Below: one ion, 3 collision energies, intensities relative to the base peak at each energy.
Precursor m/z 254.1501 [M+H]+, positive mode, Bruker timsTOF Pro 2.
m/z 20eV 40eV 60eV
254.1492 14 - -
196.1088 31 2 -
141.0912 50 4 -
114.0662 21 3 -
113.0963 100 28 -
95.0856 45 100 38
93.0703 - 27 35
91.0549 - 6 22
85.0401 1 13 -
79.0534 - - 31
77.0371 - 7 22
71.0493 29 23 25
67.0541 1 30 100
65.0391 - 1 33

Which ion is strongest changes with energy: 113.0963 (C7H13O+) at the low end, 67.0541 (C5H7+) at the high end.
Exercise: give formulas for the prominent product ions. 196.1088 C9H14N3O2+; 141.0912 C8H13O2+; 114.0662 C4H8N3O+; 113.0963 C7H13O+; 95.0856 C7H11+; 93.0703 C7H9+; 91.0549 C7H7+; 85.0401 C3H5N2O+. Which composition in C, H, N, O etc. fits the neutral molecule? C12H19N3O3. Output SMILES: CCC1OCCCC1C(=O)NCc1nc(C)no1.
